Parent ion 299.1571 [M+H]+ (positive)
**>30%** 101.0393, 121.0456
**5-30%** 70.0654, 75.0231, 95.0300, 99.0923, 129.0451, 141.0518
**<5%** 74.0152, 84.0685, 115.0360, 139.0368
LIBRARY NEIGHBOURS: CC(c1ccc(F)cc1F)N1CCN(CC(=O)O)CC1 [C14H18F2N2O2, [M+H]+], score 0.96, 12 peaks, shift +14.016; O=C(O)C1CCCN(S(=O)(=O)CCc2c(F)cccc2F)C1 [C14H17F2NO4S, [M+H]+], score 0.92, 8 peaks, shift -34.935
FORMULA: C15H20F2N2O2
SMILES: CC(c1ccc(F)cc1F)N1CCN(CCC(=O)O)CC1
INSTRUMENT: Bruker timsTOF Pro 2
COLLISION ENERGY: 60 eV
CCS: 169.0
